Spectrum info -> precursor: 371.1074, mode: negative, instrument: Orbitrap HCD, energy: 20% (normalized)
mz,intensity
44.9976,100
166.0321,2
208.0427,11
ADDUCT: [M+HCOO]-
CANDIDATE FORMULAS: C18H18N2O2S (+0.9 ppm), C12H24Cl2N4S (-2.1 ppm), C15H19FN2O3S (-2.6 ppm), C13H19ClN6S (+3.5 ppm), C15H16F2N2O4 (+4.2 ppm); 33 CHNOPSFCl formulas within 5 ppm
FORMULA: C18H18N2O2S
GROUPS: amide; benzene ring; thiophene
SMILES: c1ccsc1CNC(=O)CCc1conc1-c1ccc(C)cc1
NAME: 3-[3-(4-METHYLPHENYL)-1,2-OXAZOL-4-YL]-N-[(THIOPHEN-2-YL)METHYL]PROPANAMIDE
